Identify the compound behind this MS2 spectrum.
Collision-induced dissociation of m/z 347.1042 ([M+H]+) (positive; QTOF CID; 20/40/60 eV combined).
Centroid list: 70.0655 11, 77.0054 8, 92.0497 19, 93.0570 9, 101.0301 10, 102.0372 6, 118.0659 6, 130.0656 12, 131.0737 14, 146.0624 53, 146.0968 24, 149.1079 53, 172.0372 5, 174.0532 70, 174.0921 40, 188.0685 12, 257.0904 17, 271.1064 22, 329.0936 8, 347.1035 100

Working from [M+H]+: M = 347.1042 - 1.0073 = 346.0969 Da.
Taking C15H17F3N2O2S from the 102 candidates at 10 ppm (+1.8 ppm error, RDBE 7).
Peak-by-peak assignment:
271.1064 C13H17F2N2S+, loss of C2HFO2
257.0904 C12H12F3N2O+, loss of C3H6OS
188.0685 C9H9F3N+, loss of C6H9NO2S
174.0532 C8H7F3N+, loss of C7H11NO2S
146.0624 C6H12NOS+, loss of C9H6F3NO
130.0656 C9H8N+, loss of C6H10F3NO2S
92.0497 C6H6N+, loss of C9H12F3NO2S
Result: 4-{2-oxo-1-[4-(trifluoromethyl)phenyl]pyrrolidin-3-yl}-1lambda4-thiomorpholin-1-one | C15H17F3N2O2S | O=C1C(N2CCS(=O)CC2)CCN1c1ccc(C(F)(F)F)cc1
